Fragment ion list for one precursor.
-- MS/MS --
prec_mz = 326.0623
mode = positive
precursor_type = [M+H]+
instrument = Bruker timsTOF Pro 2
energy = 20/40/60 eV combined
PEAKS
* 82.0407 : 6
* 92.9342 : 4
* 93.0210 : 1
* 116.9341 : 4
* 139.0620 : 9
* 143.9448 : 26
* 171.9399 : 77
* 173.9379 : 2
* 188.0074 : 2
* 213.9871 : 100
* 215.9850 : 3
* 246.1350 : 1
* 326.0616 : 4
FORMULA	C12H16BrN5O
GROUPS	amide, aryl bromide
SMILES	CC(C)n1cc(Br)cc1C(=O)N(C)Cc1nnc[nH]1
